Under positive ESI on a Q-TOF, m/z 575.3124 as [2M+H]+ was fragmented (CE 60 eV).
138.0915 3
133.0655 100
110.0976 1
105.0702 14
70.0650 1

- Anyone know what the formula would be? C17H21NO3
- Assign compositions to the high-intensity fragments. 138.0915 C8H12NO+; 133.0655 C9H9O+; 105.0702 C8H9+
- Substructure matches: ester, lactam, benzene ring
- What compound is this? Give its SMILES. C1(N2CC(COC(=O)c3cc(C)cc(C)c3)CC2=O)CC1
- What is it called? (1-cyclopropyl-5-oxopyrrolidin-3-yl)methyl 3,5-dimethylbenzoate
